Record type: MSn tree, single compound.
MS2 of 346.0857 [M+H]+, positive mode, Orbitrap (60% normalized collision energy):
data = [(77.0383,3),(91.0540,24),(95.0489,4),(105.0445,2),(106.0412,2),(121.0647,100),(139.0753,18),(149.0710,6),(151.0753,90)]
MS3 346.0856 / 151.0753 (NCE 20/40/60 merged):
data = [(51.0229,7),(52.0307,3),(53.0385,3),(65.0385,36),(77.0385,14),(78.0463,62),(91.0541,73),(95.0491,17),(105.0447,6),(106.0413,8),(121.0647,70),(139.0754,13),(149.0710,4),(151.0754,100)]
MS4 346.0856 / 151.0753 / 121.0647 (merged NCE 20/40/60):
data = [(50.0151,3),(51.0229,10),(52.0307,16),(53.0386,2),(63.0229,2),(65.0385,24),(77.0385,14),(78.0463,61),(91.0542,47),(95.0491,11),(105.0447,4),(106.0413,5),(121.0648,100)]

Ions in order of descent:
C16H16N3O4S+, minus C7H5N3O2S gives C9H11O2+, minus CH2O gives C8H9O+
Question: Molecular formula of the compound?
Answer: C16H15N3O4S
Question: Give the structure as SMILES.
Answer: COc1ccc(CNc2ncnc3c(C(=O)O)csc23)c(OC)c1
